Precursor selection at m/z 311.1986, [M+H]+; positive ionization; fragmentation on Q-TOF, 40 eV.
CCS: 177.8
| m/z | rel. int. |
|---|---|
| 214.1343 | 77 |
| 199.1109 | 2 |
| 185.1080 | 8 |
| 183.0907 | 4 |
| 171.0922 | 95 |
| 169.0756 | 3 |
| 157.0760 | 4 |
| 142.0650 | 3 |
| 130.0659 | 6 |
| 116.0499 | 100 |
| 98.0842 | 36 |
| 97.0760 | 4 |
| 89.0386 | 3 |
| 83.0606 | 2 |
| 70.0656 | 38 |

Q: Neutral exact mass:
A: 310.1906
Q: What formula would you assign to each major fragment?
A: 214.1343 C13H16N3+, 171.0922 C11H11N2+, 116.0499 C8H6N+
Q: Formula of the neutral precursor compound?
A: C17H22N6
Q: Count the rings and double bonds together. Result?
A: 10
Q: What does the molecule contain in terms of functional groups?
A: tertiary amine, nitrile, benzene ring, piperazine
Q: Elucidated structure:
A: Cc1nnc(CN2CCN(Cc3ccc(C#N)cc3)CC2)n1C
